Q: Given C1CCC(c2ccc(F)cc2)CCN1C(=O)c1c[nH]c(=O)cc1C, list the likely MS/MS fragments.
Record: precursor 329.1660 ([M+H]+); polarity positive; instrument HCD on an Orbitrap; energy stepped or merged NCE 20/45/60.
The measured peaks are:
80.0492/12 "C5H6N+"
108.0441/52 "C6H6NO+"
109.0446/19 "C7H6F+"
110.0598/5 "C6H8NO+"
123.0603/7 "C8H8F+"
135.0603/7 "C9H8F+"
136.0392/78 "C7H6NO2+"
138.0549/24 "C7H8NO2+"
149.0760/11 "C10H10F+"
192.1184/7 "C12H15FN+"
194.1340/52 "C12H17FN+"
329.1662/100 "C19H22FN2O2+"
